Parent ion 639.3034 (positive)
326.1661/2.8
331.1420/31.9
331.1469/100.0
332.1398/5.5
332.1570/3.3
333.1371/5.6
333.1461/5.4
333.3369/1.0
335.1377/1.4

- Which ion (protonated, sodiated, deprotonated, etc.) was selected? [2M+Na]+
- Neutral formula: C16H24N2O2S
- How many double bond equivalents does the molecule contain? 6
- Instrument: Bruker timsTOF Pro 2
- Collision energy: 40 eV
- Collision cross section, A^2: 243.7
